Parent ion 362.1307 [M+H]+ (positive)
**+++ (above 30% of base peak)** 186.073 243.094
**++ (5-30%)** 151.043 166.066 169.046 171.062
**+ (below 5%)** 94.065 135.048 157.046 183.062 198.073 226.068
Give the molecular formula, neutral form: C18H17F2N3O3
Assign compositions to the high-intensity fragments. 243.094 C11H13F2N2O2+, 186.073 C9H10F2NO+, 171.062 C9H9F2O+, 169.046 C9H7F2O+, 166.066 C9H9FNO+
2D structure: COc1cc(F)c(C2CNC(=O)C2NC(=O)Nc2ccccc2)c(F)c1
MS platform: Orbitrap ID-X
Which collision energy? stepped or merged NCE 15/20/60
